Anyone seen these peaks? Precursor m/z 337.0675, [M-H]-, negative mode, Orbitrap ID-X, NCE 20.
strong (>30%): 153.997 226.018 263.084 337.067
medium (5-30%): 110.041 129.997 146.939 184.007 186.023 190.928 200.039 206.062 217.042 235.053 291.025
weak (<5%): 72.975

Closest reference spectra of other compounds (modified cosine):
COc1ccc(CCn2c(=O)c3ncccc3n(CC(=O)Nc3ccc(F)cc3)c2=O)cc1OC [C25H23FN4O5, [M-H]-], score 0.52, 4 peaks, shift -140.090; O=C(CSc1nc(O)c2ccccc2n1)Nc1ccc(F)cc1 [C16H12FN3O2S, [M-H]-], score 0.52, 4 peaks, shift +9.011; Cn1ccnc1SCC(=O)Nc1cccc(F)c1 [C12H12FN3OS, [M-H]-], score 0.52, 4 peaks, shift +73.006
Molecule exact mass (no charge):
338.0737
Formula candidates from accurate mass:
C9H21Cl2FN4O2S (+0.4 ppm), C15H15FN2O4S (+3.3 ppm), C13H17F3N2OS2 (+4.0 ppm), C11H20ClN4O2PS (+4.3 ppm); 54 CHNOPSFCl formulas within 5 ppm
Molecular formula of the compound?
C15H15FN2O4S
What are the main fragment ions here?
263.084 C13H12FN2O3-; 226.018 C9H8NO4S-; 153.997 C6H4NO2S-
Which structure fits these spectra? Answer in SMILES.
CCOC(=O)C=C1SCC(=O)N1CC(=O)Nc1cccc(F)c1
